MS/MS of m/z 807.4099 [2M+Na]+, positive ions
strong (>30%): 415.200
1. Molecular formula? C24H28N2O3
2. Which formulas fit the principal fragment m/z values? 415.200 C24H28N2NaO3+
3. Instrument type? Bruker timsTOF Pro 2
4. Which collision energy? 40 eV
5. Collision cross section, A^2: 280.8
